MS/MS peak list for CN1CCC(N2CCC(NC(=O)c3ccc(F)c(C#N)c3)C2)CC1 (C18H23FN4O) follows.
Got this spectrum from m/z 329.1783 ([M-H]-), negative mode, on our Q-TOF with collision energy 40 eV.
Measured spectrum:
{120.0259, 100} (C7H3FN-)
{100.0190, 51} (C7H2N-)
{74.0030, 11}
{329.1777, 3} (C18H22FN4O-)
CCS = 186.9
